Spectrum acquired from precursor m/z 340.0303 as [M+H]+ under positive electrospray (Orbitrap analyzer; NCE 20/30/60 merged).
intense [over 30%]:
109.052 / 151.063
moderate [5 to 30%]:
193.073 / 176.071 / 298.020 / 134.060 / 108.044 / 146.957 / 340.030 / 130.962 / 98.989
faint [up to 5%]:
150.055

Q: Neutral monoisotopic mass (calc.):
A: 339.0235
Q: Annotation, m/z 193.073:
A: C10H11NO3+
Q: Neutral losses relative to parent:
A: C2H2O (ketene) to 298.020
Q: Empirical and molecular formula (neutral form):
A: C14H13NO5S2
Q: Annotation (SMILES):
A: CC(=O)Oc1ccc(N(C(C)=O)S(=O)(=O)c2cccs2)cc1
